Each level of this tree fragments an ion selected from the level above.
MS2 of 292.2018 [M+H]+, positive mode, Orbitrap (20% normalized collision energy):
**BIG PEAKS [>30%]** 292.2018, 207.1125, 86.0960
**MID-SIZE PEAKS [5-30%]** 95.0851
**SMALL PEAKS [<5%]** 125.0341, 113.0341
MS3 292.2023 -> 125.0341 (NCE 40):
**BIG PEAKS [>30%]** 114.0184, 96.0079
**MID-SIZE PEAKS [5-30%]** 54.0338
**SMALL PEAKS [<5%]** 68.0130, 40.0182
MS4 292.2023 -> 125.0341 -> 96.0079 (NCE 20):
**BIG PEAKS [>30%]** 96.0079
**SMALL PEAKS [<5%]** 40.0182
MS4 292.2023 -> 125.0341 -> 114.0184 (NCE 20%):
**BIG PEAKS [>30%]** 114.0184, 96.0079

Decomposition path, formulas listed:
C16H26N3O2+ -(C11H21N)-> C5H5N2O2+ -(CH3N)-> C4H2NO2+
Formula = C16H25N3O2
Smiles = O=C(NCC1(N2CCCCC2)CCCCC1)c1ccon1
